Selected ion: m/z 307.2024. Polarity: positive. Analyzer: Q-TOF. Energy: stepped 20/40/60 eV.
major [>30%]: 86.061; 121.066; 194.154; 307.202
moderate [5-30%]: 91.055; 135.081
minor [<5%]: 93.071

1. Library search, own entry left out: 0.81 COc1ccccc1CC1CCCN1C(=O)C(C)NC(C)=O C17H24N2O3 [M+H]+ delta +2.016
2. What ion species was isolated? [M+H]+
3. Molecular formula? C17H26N2O3
4. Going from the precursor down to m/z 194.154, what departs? C5H7NO2
5. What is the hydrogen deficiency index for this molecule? 6
6. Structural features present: amide, methoxy, secondary amine, benzene ring, morpholine
7. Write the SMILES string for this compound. COc1ccccc1CC(C)(C)CNC(=O)C1COCCN1
8. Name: N-{2-[(2-methoxyphenyl)methyl]-2-methylpropyl}morpholine-3-carboxamide
